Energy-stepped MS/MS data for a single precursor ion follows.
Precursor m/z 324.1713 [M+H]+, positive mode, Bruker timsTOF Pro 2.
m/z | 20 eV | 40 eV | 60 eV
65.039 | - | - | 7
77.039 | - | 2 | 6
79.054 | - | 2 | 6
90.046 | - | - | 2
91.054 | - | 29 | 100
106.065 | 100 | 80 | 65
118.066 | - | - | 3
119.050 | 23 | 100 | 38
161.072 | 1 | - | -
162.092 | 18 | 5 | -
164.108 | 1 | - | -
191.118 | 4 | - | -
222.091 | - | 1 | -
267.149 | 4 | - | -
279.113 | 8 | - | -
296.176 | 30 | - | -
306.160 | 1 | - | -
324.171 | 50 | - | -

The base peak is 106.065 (C7H8N+) when the collision energy is low and 91.054 (C7H7+) when it is high.
FORMULA: C19H21N3O2
SMILES: CN(C)C(=O)c1cccc(CN2CC(=O)Nc3ccccc3C2)c1
